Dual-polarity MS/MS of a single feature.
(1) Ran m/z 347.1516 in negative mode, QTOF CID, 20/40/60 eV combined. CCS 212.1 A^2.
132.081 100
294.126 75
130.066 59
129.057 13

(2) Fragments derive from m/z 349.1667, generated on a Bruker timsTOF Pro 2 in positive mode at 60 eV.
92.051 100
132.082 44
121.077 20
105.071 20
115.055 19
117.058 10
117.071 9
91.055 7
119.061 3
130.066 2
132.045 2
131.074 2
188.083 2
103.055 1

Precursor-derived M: 348.1589 from 347.1516 as [M-H]-; 348.1594 from 349.1667 as [M+H]+.
Question: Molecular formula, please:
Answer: C20H20N4O2
Question: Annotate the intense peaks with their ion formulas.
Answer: from the [M-H]- precursor, 294.126 C17H16N3O2-, 132.081 C9H10N-, 130.066 C9H8N-, 129.057 C9H7N-
Question: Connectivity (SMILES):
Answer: N#CCCN(Cc1ccccn1)C(=O)C(=O)Nc1ccc2c(c1)CCC2
